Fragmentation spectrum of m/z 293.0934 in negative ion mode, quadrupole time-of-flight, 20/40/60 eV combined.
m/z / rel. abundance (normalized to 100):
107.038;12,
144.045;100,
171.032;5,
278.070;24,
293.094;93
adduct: [M-H]-
formula: C17H14N2O3
smiles: COc1ccc(NC(=O)c2c[nH]c(=O)c3ccccc23)cc1
